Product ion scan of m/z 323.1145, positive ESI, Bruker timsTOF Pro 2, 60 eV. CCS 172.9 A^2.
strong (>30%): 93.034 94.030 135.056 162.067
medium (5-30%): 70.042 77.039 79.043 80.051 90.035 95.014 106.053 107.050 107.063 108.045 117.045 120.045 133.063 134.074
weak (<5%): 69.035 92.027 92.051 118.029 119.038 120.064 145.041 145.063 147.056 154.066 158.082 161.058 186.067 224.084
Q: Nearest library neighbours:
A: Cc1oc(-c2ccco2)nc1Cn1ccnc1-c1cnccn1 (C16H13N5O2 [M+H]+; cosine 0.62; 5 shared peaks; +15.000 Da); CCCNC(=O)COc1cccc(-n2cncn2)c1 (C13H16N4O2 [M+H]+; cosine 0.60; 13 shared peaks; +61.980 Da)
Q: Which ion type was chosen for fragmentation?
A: [M+H]+
Q: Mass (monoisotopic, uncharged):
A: 322.1066
Q: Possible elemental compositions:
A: C11H20Cl2N6O (-1.1 ppm), C12H23ClF3O2P (-1.3 ppm), C17H14N4O3 (+2.0 ppm), C8H21F2N4O3PS (+10.0 ppm); 61 CHNOPSFCl formulas within 10 ppm
Q: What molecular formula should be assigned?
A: C17H14N4O3
Q: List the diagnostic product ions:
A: 77.039 = phenyl
Q: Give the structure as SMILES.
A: Cc1oc(-c2ccco2)nc1COc1cccc(-n2cncn2)c1
Q: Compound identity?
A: 1-(3-{[2-(furan-2-yl)-5-methyl-1,3-oxazol-4-yl]methoxy}phenyl)-1H-1,2,4-triazole
